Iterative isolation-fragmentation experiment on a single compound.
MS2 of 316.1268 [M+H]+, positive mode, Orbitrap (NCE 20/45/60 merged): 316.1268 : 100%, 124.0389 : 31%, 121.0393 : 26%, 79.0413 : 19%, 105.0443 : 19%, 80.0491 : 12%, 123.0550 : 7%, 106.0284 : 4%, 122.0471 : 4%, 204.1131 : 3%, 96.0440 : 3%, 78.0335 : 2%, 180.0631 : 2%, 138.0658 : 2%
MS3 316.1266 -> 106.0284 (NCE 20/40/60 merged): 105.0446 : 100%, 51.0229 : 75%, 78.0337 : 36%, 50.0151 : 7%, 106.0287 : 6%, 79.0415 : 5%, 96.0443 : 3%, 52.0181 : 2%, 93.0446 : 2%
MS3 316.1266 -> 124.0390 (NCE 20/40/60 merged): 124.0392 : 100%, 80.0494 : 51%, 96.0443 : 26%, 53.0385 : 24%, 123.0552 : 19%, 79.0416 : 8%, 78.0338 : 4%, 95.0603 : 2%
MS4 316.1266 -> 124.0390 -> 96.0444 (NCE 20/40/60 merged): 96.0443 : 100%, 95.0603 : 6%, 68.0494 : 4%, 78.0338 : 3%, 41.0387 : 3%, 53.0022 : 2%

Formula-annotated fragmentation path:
C14H17F3N3O2+ -(C8H13F3N2O)-> C6H4NO+
Formula: C14H16F3N3O2. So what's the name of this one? 3-isobutyl-1-isonicotinoyl-5-(trifluoromethyl)-4,5-dihydro-1H-pyrazol-5-ol. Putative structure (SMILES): OC1(C(F)(F)F)CC(CC(C)C)=NN1C(=O)c1ccncc1.
